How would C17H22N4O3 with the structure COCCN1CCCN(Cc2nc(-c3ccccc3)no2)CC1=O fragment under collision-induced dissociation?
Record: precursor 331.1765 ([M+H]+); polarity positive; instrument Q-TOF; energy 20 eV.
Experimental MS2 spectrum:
strong (>30%): 157.1343 185.1291
medium (5-30%): 102.0920 114.0920 202.0984 216.1137 299.1510 331.1769
weak (<5%): 303.1823
CCS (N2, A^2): 175.7
